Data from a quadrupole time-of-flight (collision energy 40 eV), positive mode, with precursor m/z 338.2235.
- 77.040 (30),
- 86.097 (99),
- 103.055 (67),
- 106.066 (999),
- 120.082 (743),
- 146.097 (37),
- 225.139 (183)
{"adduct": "[M+H]+", "candidate_formulas": "C18H28FN3O2 (-1.0 ppm), C13H29ClFN7 (+1.6 ppm), C21H27N3O (+2.4 ppm), C11H28FN9S (-3.0 ppm), C18H31N3OS (-7.6 ppm); 17 CHNOPSFCl formulas within 10 ppm", "formula": "C21H27N3O", "fragments": "225.139 C15H17N2+; 120.082 C8H10N+; 106.066 C7H8N+; 103.055 C8H7+; 86.097 C5H12N+", "smiles": "CC(NC(Cc1ccccc1)C(=O)N1CCCCC1)c1ccncc1"}
